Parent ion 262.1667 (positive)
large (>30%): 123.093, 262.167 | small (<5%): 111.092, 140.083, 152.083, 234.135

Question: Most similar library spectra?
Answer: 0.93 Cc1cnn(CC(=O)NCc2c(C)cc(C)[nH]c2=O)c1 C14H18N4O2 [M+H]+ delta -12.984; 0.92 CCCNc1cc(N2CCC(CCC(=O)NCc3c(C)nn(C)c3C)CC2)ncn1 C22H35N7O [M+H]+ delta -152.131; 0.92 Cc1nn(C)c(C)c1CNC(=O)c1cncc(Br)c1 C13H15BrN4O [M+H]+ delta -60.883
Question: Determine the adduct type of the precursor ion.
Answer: [M+H]+
Question: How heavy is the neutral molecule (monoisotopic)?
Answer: 261.1590
Question: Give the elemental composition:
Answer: C13H19N5O
Question: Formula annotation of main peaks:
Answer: 234.135 C11H16N5O+, 123.093 C7H11N2+, 111.092 C6H11N2+
Question: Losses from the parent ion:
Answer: C2H4 (ethylene) to 234.135
Question: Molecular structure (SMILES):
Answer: c1c(CNc2cc(OCC)ncn2)c(CC)nn1C
Question: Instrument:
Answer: Bruker timsTOF Pro 2
Question: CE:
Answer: 20 eV
Question: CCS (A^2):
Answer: 164.3
